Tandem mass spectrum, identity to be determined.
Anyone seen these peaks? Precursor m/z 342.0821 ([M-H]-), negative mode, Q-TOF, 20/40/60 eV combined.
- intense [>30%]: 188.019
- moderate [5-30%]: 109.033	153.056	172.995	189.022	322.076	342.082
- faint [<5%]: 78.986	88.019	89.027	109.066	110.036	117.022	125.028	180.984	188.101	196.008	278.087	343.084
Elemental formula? C15H18FNO5S
Which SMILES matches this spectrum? CS(=O)(=O)c1ccc(F)c(NC(=O)CC2(C(=O)O)CCCC2)c1
